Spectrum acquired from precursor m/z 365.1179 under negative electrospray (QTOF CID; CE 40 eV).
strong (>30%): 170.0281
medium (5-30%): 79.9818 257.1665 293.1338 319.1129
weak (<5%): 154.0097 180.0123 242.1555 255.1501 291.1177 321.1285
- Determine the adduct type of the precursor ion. [M-H]-
- Neutral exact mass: 366.1249
- Give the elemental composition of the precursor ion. C17H21N2O5S-
- Give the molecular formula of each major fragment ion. 293.1338 C15H21N2O2S-; 170.0281 C7H8NO2S-; 79.9818 H2NO2S-
- Interpret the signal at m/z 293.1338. C15H21N2O2S-
- m/z 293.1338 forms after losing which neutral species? C2O3
- Elemental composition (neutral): C17H22N2O5S
- Substructure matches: carboxylic acid; amide; sulfonamide; benzene ring; pyrrolidine
- Identify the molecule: 1-(3-methyl-4-sulfamoylbenzoyl)-octahydro-1H-indole-2-carboxylic acid
- Best-matching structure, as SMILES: c1(C(=O)N2C(C(=O)O)CC3CCCCC32)ccc(S(N)(=O)=O)c(C)c1
